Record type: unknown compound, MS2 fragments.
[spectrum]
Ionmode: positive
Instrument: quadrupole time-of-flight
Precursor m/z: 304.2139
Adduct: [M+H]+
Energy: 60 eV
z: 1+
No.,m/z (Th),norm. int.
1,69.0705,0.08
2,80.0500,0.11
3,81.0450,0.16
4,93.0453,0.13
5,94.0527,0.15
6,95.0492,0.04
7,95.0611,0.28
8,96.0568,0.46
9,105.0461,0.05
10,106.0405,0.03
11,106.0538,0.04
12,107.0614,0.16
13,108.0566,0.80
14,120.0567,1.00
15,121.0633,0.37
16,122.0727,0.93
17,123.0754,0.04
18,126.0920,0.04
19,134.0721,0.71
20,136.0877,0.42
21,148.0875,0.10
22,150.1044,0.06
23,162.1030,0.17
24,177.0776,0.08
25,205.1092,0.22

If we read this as [M+H]+, the neutral should be 304.2139 - 1.0073 = 303.2066 Da.
Mass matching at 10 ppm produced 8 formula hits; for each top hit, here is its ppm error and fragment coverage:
C13H26FN5O2 -1.4 ppm, 21%
C16H25N5O +2.4 ppm, 99%
C14H30N3O2P -3.1 ppm, 21%
Since C16H25N5O explains more fragment intensity than any rival, it was chosen (+2.4 ppm, RDBE 7).
Fragments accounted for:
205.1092 C10H13N4O+, loss of C6H13N
162.1030 C9H12N3+, loss of C7H14N2O
136.0877 C7H10N3+, loss of C9H16N2O
134.0721 C7H8N3+, loss of C9H18N2O
122.0727 C6H8N3+, loss of C10H18N2O
120.0567 C6H6N3+, loss of C10H20N2O
108.0566 C5H6N3+, loss of C11H20N2O
96.0568 C4H6N3+, loss of C12H20N2O
95.0611 C5H7N2+, loss of C11H19N3O
The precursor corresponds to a C16H25N5O species with structure CN(C(=O)N1CCCN(c2cccnn2)CC1)C1CCCC1.
